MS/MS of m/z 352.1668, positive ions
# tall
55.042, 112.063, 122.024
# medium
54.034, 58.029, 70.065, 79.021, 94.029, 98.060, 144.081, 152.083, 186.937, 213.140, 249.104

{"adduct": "[M+H]+", "candidate_formulas": "C15H24F3N3OS (+0.9 ppm), C12H23ClFN7O2 (+2.7 ppm), C20H21N3O3 (+3.5 ppm); 27 CHNOPSFCl formulas within 5 ppm", "formula": "C20H21N3O3", "precursor_ion": "C20H22N3O3+", "fragments": "122.024 C6H4NO2+, 94.029 C5H4NO+, 55.042 C3H5N+", "instrument": "Orbitrap ID-X", "collision_energy": "45% (normalized)"}
